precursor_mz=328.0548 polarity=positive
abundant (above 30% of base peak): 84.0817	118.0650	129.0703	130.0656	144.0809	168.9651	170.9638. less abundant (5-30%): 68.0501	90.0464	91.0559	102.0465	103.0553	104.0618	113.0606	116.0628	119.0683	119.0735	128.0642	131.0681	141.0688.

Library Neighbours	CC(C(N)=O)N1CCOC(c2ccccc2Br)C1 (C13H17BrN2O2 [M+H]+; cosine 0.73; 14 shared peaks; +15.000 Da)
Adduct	[M+H]+
Formula	C14H18BrNO3
Fragments	130.0656 C9H8N+; 129.0703 C10H9+; 84.0817 C5H10N+
Smiles	C1C(c2ccccc2Br)OCCN1C(=O)C(C)(C)O
Instrument	Bruker timsTOF Pro 2
Collision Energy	60 eV
Ccs	164.0
